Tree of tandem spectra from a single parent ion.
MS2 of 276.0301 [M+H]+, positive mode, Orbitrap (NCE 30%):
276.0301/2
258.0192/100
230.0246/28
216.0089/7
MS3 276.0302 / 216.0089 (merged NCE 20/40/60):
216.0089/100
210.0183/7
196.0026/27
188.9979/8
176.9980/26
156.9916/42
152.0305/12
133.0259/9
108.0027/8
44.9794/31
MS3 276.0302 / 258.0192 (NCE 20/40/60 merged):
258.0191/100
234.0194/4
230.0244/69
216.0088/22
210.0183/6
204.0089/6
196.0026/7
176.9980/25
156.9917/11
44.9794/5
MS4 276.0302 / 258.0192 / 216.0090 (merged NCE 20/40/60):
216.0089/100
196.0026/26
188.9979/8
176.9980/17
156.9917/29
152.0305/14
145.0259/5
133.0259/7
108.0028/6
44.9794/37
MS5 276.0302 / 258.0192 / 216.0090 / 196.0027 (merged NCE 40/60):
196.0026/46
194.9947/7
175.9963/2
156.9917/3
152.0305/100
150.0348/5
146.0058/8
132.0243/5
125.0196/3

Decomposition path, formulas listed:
C11H9F3NO2S+, minus C2H4O2 gives C9H5F3NS+
C11H9F3NO2S+, minus H2O gives C11H7F3NOS+, minus C2H2O gives C9H5F3NS+, minus FH gives C9H4F2NS+
{"formula": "C11H8F3NO2S", "smiles": "O=C(O)CCc1nc2cc(C(F)(F)F)ccc2s1"}
